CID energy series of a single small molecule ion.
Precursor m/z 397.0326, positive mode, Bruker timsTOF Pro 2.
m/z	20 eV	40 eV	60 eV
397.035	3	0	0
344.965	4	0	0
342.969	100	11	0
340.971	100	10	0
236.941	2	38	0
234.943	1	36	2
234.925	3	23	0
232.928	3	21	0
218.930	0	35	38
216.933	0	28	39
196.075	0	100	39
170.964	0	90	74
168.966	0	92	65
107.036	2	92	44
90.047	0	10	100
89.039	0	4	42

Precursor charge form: [M+H]+
MS2 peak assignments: 340.971 C11H10BrN4O2S+; 234.943 C7H8BrO2S+; 232.928 C7H6BrO2S+; 216.933 C7H6BrOS+; 168.966 C7H6Br+; 107.036 C4H3N4+; 90.047 C7H6+; 89.039 C7H5+
What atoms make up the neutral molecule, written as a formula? C15H17BrN4O2S
What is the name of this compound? 2-bromo-N-(1-tert-butyl-4-cyano-1H-pyrazol-3-yl)-4-methylbenzene-1-sulfonamide
Translate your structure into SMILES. Cc1ccc(S(=O)(=O)Nc2nn(C(C)(C)C)cc2C#N)c(Br)c1
